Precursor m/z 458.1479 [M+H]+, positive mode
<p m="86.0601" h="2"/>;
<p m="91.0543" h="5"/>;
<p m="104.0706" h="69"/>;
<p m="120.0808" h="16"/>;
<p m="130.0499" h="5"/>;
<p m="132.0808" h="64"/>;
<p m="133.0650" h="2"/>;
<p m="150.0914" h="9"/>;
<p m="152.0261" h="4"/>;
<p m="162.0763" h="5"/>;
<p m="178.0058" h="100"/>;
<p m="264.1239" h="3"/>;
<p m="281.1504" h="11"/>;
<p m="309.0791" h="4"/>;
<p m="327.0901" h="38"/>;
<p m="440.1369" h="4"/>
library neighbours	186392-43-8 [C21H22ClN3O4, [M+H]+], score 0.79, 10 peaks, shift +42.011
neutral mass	457.1404
candidate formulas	C23H24ClN3O5 (+0.4 ppm), C21H29ClNO6P (-3.2 ppm), C21H20F5N3O3 (-4.1 ppm); 131 CHNOPSFCl formulas within 5 ppm
formula	C23H24ClN3O5
precursor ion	C23H25ClN3O5+
fragments	327.0901 C18H16ClN2O2+, 178.0058 C9H5ClNO+, 132.0808 C9H10N+, 120.0808 C8H10N+, 104.0706 C4H10NO2+
rdbe	13
class	Indolecarboxylic acids and derivatives
smiles	O=C(NC(Cc1ccccc1)C(O)C(=O)N1CC(O)C(O)C1)c1cc2cc(Cl)ccc2[nH]1
name	Ingliforib
instrument	Orbitrap ID-X
collision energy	30% (normalized)
